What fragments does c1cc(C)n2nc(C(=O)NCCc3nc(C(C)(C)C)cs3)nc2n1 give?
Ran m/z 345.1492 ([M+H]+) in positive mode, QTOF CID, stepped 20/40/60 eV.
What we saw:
- HIGH [above 30% of base peak]: 168.0848 [C9H14NS+], 345.1498 [C16H21N6OS+]
- MID [5-30%]: 153.0613 [C8H11NS+], 152.0536 [C8H10NS+], 178.0730 [C7H8N5O+], 161.0466 [C7H5N4O+]
CCS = 183.0
